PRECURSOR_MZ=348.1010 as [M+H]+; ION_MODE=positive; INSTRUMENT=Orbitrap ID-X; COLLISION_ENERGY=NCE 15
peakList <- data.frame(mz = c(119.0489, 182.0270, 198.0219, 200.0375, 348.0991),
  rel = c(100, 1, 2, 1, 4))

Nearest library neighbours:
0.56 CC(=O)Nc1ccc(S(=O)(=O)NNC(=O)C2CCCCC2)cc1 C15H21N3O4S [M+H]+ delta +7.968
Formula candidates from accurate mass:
C16H17N3O4S (-0.7 ppm), C19H13F4NO (+1.1 ppm), C18H18ClNO4 (+3.7 ppm), C8H17Cl2F2N9 (-4.3 ppm); 44 CHNOPSFCl formulas within 5 ppm
Give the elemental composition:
C16H17N3O4S
Output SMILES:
CC(=O)Nc1ccc(S(=O)(=O)NNC(=O)c2cccc(C)c2)cc1
